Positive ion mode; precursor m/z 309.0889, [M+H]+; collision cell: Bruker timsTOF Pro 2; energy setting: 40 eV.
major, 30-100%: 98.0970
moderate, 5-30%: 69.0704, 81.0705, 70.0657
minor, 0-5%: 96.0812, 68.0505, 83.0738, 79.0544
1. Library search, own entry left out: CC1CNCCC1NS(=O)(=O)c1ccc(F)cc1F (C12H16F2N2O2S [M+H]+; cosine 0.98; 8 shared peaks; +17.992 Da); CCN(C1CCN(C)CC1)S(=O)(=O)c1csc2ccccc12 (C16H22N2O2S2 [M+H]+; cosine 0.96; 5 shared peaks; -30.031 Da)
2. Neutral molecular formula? C12H15F3N2O2S
3. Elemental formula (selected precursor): C12H16F3N2O2S+
4. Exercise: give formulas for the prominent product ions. 98.0970 C6H12N+, 81.0705 C6H9+, 70.0657 C4H8N+, 69.0704 C5H9+
5. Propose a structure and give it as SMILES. CC1CNCCC1NS(=O)(=O)c1c(F)cc(F)cc1F
